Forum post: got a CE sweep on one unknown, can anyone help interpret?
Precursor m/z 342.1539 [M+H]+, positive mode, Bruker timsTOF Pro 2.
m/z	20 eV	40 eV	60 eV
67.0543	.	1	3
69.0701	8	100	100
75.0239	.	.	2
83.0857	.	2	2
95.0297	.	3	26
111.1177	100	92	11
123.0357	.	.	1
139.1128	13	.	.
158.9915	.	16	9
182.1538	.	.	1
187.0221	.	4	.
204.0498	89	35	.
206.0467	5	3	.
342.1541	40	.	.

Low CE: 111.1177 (C8H15+) most intense. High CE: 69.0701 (C5H9+) most intense.
1. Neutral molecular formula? C17H24FNO3S
2. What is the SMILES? CC1(C)CCC(C(=O)NCCS(=O)(=O)c2ccc(F)cc2)CC1
